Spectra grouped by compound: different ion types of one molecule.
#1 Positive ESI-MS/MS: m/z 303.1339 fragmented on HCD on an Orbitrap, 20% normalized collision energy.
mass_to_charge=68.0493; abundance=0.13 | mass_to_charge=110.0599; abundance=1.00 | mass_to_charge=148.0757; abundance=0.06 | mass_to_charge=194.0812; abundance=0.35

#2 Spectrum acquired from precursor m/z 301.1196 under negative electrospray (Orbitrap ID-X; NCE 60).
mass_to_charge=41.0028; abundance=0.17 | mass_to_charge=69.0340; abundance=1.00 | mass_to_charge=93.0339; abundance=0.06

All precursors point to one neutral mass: 302.1266 from 303.1339 as [M+H]+, 302.1269 from 301.1196 as [M-H]-.
1. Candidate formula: C16H18N2O4
2. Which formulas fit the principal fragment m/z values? from the [M-H]- precursor, 93.0339 C6H5O-, 41.0028 C2HO-
3. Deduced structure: Cc1noc(C)c1CN1CCOc2ccccc2C1C(=O)O
